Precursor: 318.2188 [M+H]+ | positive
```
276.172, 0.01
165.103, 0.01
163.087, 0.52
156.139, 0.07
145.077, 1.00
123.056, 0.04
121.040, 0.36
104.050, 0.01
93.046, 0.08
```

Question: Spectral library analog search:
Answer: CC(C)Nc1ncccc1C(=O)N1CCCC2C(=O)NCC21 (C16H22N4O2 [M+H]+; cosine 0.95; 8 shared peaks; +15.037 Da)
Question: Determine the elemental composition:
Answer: C18H27N3O2
Question: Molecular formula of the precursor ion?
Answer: C18H28N3O2+
Question: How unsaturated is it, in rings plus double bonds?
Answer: 7
Question: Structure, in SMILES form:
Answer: CCOC1CC2(CCN(C(=O)c3cccnc3NC(C)C)C2)C1
Question: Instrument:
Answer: Bruker timsTOF Pro 2
Question: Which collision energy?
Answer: 40 eV
